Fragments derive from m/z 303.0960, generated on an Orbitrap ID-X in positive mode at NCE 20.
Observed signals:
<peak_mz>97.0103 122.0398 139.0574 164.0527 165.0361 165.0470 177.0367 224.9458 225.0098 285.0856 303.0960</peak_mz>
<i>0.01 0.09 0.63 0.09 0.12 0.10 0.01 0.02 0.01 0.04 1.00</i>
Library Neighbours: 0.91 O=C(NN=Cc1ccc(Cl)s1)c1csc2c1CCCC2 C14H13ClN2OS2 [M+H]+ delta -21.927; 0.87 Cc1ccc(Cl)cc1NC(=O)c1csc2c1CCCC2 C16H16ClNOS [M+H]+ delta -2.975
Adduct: [M+H]+
Formula: C16H15FN2OS
Fragments: 285.0856 C16H14FN2S+; 165.0361 C9H9OS+; 164.0527 C9H10NS+; 139.0574 C8H11S+; 122.0398 C7H5FN+
Neutral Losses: H2O (water) to 285.0856
Smiles: O=C(NN=Cc1cccc(F)c1)c1csc2c1CCCC2
